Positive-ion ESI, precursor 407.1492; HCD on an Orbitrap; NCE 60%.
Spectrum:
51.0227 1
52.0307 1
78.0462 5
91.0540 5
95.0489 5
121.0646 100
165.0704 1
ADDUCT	[M+H]+
NEUTRAL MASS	406.1416
PRECURSOR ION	C24H23O6+
FRAGMENTS	121.0646 C8H9O+, 95.0489 C6H7O+, 91.0540 C7H7+, 78.0462 C6H6+
DIAGNOSTIC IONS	121.0646 = methoxybenzyl, 91.0540 = benzyl/tropylium
FORMULA	C24H22O6
RDBE	14
CLASS	Phenylpropanoids and polyketides / Coumarins and derivatives
GROUPS	alcohol, methoxy, benzene ring
SMILES	COc1ccc(COc2cc3oc(=O)c4cc(C(C)O)ccc4c3cc2OC)cc1
NAME	Palomid 529
